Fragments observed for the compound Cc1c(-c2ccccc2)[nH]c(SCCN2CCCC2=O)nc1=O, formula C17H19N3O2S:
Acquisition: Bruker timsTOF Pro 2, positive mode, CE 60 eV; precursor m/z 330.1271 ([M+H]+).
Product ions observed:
<peaks>
69.034=6 [C4H5O+]
82.066=2 [C5H8N+]
84.081=15 [C5H10N+]
112.077=100 [C6H10NO+]
</peaks>
